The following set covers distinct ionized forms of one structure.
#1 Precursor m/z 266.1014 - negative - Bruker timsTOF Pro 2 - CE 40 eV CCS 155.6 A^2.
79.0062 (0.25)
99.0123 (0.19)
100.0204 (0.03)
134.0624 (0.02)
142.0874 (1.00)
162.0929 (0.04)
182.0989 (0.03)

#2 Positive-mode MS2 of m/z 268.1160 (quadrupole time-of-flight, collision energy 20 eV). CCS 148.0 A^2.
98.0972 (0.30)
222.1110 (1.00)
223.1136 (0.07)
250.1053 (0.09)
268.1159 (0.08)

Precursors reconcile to 267.1087 from 266.1014 as [M-H]-; 267.1087 from 268.1160 as [M+H]+.
Formula: C11H16F3NO3
Fragments: from the [M+H]+ precursor, 250.1053 C11H15F3NO2+; 222.1110 C10H15F3NO+; 98.0972 C6H12N+
Smiles: CC1(C(=O)O)CCCN(C(=O)CCC(F)(F)F)C1
Name: 3-methyl-1-(4,4,4-trifluorobutanoyl)piperidine-3-carboxylic acid
